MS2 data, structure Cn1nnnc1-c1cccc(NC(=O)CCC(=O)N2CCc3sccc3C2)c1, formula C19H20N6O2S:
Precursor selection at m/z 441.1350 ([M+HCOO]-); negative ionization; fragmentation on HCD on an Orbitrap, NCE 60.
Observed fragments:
x 98.024 | intensity 5 / x 104.037 | intensity 3 / x 117.045 | intensity 10 / x 131.048 | intensity 100 / x 146.072 | intensity 17 / x 158.035 | intensity 17 / x 171.056 | intensity 4 / x 174.078 | intensity 11 / x 184.051 | intensity 17 / x 185.059 | intensity 5 / x 199.051 | intensity 6 / x 200.082 | intensity 8
